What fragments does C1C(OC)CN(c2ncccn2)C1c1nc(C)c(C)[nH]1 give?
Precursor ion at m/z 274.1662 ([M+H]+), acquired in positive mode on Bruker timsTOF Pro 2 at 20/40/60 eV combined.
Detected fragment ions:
above 30% of base peak:
147.0924, 146.0728, 120.0567, 178.0987, 274.1671
5-30%:
152.0830, 97.0769, 242.1411, 132.0674, 79.0303
below 5%:
108.0565, 135.0929
CCS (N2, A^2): 162.8
